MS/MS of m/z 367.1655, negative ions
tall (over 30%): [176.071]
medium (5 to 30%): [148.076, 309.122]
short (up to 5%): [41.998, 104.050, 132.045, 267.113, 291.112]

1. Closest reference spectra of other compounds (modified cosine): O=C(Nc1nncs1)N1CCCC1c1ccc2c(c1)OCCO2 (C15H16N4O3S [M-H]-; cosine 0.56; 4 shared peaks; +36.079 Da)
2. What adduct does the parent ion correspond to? [M-H]-
3. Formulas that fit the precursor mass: C13H28N4O6S (-0.5 ppm), C15H25N6O3P (+0.5 ppm), C11H22F2N8O4 (-1.2 ppm), C21H24N2O4 (-2.3 ppm), C16H27F3N2O2S (-4.8 ppm); 33 CHNOPSFCl formulas within 5 ppm
4. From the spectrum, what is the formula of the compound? C21H24N2O4
5. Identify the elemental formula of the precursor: C21H23N2O4-
6. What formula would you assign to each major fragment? 309.122 C18H17N2O3-, 176.071 C10H10NO2-, 148.076 C9H10NO-
7. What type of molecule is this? Organooxygen compounds / Ethers
8. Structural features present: amide, benzene ring
9. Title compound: N~4~,N~5~-dibenzyl-2,2-dimethyl-1,3-dioxolane-4,5-dicarboxamide
10. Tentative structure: C(=O)(NCc1ccccc1)C1OC(C)(C)OC1C(=O)NCc1ccccc1
11. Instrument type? Orbitrap ID-X, MSn scans merged into one pseudo-MS2
12. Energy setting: merged NCE 15/20/40/60
